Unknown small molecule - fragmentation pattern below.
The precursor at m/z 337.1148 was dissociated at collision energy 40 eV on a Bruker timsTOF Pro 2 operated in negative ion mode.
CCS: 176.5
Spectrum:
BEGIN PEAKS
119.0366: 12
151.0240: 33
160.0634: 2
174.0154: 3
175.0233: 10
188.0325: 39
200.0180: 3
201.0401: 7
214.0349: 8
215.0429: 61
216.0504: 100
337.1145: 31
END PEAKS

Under [M-H]-, neutral M equals 337.1148 + 1.0073 = 338.1221 Da.
Formula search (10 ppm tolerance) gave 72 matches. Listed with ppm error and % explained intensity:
C17H23ClN2OS +0.3 ppm, 100%
C13H13F3N8 +1.6 ppm, 100%
C14H18N4O6 -1.6 ppm, 100%
C20H16F2N2O -2.9 ppm, 100%
C15H22N4OS2 -4.2 ppm, 100%
Both C13H13F3N8 and C14H18N4O6 annotate the same product ions, yet the formula is C13H13F3N8 (+1.6 ppm, RDBE 10).
Formulas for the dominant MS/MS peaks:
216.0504 C7H5F3N5-, loss of C6H7N3
214.0349 C7H3F3N5-, loss of C6H9N3
201.0401 C7H4F3N4-, loss of C6H8N4
200.0180 C6HF3N5-, loss of C7H11N3
Structural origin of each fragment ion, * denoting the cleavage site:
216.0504 *Nc1cc(C)nc2nc(C(F)(F)F)nn12
214.0349 *Nc1cc(C)nc2nc(C(F)(F)F)nn12
201.0401 *c1cc(C)nc2nc(C(F)(F)F)nn12
200.0180 *Nc1cc(*)nc2nc(C(F)(F)F)nn12
In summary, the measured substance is Cc1cc(NC2CCc3ncnn3C2)n2nc(C(F)(F)F)nc2n1, of composition C13H13F3N8.
